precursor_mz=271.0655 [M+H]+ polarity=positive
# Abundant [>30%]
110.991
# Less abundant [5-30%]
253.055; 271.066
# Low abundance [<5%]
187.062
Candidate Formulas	C9H13ClF2N2O3 (-0.2 ppm), C13H10N4OS (+2.6 ppm), C14H11N2O2P (+8.9 ppm); 33 CHNOPSFCl formulas within 10 ppm
Formula	C13H10N4OS
Neutral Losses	H2O (water) to 253.055
Smiles	O=C(Nc1ccccc1-n1cncn1)c1cccs1
Instrument	Bruker timsTOF Pro 2
Collision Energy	20 eV
Ccs	159.8
